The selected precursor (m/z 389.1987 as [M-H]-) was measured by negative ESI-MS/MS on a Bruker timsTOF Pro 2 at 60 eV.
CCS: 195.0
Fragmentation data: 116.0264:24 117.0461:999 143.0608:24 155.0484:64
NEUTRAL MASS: 390.2056
FORMULA: C23H26N4O2
SMILES: CC(NC(=O)c1[nH]nc2ccccc12)C(=O)N1CC(c2ccccc2)C(C)(C)C1
NAME: N-[1-(3,3-dimethyl-4-phenylpyrrolidin-1-yl)-1-oxopropan-2-yl]-2H-indazole-3-carboxamide
